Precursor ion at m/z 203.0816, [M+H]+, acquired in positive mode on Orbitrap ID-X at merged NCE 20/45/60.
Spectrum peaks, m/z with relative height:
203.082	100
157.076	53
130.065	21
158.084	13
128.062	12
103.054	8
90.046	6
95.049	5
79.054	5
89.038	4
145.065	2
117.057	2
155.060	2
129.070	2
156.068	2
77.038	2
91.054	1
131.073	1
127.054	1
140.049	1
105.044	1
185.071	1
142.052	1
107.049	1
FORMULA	C11H10N2O2
FRAGMENTS	158.084 C10H10N2+, 157.076 C10H9N2+, 103.054 C8H7+
NEUTRAL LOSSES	CH2O2 (formic acid (or H2O + CO)) to 157.076
GROUPS	carboxylic acid, benzene ring, pyrazole
SMILES	O=C(O)Cc1ccc(-n2cccn2)cc1
